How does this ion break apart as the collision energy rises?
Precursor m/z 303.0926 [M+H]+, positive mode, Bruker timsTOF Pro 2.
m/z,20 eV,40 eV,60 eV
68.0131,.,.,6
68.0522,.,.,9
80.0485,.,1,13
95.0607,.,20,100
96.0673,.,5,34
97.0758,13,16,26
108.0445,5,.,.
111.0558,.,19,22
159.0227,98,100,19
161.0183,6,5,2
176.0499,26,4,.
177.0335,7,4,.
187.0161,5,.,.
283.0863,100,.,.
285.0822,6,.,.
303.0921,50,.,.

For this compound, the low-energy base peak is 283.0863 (C11H15N4O3S+) and the high-energy base peak is 95.0607 (C5H7N2+).
formula	C11H15FN4O3S
smiles	Cc1c(S(=O)(=O)Nc2cc(C(C)(C)F)on2)cnn1C
